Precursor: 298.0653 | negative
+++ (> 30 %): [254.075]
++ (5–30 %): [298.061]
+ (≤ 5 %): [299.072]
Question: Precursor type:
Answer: [M-H]-
Question: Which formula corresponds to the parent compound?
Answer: C15H13N3O2S
Question: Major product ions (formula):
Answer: 254.075 C14H12N3S-
Question: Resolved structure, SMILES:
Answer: C(=Cc1nc2ccc(C(=O)O)cc2s1)c1cnn(C)c1C
Question: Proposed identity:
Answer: 2-[2-(1,5-dimethyl-1H-pyrazol-4-yl)ethenyl]-1,3-benzothiazole-6-carboxylic acid
Question: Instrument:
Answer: Bruker timsTOF Pro 2
Question: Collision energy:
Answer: 20 eV
Question: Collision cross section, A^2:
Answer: 282.3
